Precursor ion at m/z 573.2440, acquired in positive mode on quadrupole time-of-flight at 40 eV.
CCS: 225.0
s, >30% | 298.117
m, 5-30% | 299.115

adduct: [2M+Na]+
formula: C14H17N3O3
fragments: 298.117 C14H17N3NaO3+
